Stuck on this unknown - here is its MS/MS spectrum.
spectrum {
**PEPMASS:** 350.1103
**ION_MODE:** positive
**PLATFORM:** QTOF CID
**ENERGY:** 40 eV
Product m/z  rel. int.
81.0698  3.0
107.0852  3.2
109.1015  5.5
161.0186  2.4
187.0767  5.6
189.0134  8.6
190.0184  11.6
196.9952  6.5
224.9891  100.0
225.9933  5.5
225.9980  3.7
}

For [M+H-H2O]+ the neutral molecule weighs 350.1103 + 17.0033 = 367.1136.
Of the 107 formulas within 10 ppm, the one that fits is C17H22ClN3O2S (+4.0 ppm, RDBE 8).
How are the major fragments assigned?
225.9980 C9H7ClN2OS+, loss of C8H14N
224.9891 C9H6ClN2OS+, loss of C8H15N
196.9952 C8H6ClN2S+, loss of C9H15NO
109.1015 C8H13+, loss of C9H8ClN3OS
107.0852 C8H11+, loss of C9H10ClN3OS
Rough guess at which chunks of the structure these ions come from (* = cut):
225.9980 *C(=O)c1cn(C)nc1-c1ccc(Cl)s1
224.9891 *C(=O)c1cn(C)nc1-c1ccc(Cl)s1
196.9952 *c1cn(C)nc1-c1ccc(Cl)s1
109.1015 *CC1(*)CCCCCC1
Our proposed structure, C1CCCC(O)(CNC(=O)c2cn(C)nc2-c2ccc(Cl)s2)CC1, matches the formula C17H22ClN3O2S.
